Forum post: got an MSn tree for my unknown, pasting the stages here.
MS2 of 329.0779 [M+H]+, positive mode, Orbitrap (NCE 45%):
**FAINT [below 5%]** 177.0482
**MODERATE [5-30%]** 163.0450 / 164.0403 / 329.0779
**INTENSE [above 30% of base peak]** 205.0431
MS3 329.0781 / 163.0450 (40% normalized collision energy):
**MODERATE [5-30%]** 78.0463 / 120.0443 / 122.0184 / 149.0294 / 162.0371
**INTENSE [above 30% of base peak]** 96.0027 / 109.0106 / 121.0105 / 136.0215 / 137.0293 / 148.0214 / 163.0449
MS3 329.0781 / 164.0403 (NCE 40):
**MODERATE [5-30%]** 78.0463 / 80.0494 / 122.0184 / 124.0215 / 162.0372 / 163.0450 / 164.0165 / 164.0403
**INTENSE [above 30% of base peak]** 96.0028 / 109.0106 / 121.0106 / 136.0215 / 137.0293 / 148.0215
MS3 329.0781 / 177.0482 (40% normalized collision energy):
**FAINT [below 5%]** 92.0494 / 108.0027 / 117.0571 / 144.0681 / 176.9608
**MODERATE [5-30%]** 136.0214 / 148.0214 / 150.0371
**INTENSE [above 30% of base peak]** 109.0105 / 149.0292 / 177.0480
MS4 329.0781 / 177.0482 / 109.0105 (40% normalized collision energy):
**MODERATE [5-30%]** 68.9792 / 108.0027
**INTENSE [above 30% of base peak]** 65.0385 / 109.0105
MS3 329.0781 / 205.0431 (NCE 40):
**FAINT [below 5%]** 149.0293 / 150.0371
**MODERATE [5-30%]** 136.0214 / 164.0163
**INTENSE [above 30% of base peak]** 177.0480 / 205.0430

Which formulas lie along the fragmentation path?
C17H17N2OS2+, minus C8H8NOS gives C9H9NS+
C17H17N2OS2+, minus C9H9OS gives C8H8N2S+
C17H17N2OS2+, minus C8H8OS gives C9H9N2S+, minus C3H4N2 gives C6H5S+
C17H17N2OS2+, minus C7H8S gives C10H9N2OS+
1. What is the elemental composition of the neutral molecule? C17H16N2OS2
2. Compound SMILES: Cc1ccc(SCC(=O)Nc2ccc3nc(C)sc3c2)cc1
